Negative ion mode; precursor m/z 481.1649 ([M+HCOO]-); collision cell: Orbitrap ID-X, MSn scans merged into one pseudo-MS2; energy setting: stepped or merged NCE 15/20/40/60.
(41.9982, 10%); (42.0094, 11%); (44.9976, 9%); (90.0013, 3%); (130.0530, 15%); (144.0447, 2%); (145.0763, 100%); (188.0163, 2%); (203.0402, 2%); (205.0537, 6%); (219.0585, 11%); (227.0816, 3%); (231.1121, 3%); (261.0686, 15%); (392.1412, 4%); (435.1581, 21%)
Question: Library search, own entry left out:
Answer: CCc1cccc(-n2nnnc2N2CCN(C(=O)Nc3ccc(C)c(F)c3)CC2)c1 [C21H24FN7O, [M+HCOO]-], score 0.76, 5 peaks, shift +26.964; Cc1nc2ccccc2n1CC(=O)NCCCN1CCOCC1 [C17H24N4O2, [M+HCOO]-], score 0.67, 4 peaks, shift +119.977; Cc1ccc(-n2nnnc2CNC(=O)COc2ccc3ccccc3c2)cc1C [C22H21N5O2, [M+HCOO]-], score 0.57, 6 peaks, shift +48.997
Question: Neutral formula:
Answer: C22H24N6O2S
Question: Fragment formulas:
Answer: 435.1581 C22H23N6O2S-, 219.0585 C11H11N2OS-, 145.0763 C9H9N2-
Question: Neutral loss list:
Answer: CH2O2 (formic acid from the adduct) to 435.1581
Question: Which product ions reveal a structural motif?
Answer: 41.9982 = cyanate
Question: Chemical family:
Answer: Azoles / Tetrazoles
Question: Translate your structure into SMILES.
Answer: CCc1ccccc1-n1nnnc1SCC(=O)NCCc1c[nH]c2cc(OC)ccc12
